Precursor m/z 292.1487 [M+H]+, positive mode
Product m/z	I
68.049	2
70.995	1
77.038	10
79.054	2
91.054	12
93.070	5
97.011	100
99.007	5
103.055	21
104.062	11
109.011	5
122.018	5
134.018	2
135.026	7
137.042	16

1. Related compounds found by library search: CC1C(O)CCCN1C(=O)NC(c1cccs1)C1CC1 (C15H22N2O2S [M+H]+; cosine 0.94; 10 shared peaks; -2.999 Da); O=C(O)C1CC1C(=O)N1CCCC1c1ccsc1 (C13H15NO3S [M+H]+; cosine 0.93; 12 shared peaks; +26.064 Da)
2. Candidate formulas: C12H19F6N (-2.6 ppm), C15H21N3OS (+3.1 ppm), C8H18FN9S (+8.4 ppm), C12H25N3OS2 (-8.5 ppm), C7H20ClF2N7O (+9.7 ppm); 21 CHNOPSFCl formulas within 10 ppm
3. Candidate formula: C15H21N3OS
4. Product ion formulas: 137.042 C8H9S+, 135.026 C8H7S+, 97.011 C5H5S+
5. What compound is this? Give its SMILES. CC(C)(C)c1nc(CN2CCCC2c2ccsc2)no1
6. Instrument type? Bruker timsTOF Pro 2
7. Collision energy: 60 eV
8. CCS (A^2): 171.6
